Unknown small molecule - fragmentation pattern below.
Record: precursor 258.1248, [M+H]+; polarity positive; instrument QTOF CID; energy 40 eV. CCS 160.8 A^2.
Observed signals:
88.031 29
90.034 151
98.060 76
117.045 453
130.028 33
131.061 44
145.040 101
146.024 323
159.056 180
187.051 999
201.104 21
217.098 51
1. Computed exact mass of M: 257.1164
2. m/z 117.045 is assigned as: C7H5N2+
3. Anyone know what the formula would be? C14H15N3O2
4. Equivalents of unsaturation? 9
5. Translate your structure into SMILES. Cc1nc(-c2ccc(C(=O)N3CCCC3)cc2)no1
